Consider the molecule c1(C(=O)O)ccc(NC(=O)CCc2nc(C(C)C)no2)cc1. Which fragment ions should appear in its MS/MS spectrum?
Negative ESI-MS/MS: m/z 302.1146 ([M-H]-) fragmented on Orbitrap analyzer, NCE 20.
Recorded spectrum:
41.9981/0.11 CNO-
83.0611/0.07 C4H7N2-
146.0610/0.33 C9H8NO-
147.0450/0.28 C9H7O2-
174.0558/0.17 C10H8NO2-
190.0511/1.00 C10H8NO3-
233.0571/0.11
302.1162/0.59 C15H16N3O4-
